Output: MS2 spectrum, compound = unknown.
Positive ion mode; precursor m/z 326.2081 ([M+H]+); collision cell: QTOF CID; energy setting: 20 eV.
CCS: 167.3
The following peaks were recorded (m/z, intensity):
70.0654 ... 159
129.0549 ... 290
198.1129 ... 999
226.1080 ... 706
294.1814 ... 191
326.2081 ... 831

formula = C16H27N3O4
smiles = C(C(=O)OC)C(C)C(=O)N1CCCC1C(=O)N1CCN(C)CC1
name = methyl 3-methyl-4-[2-(4-methylpiperazine-1-carbonyl)pyrrolidin-1-yl]-4-oxobutanoate
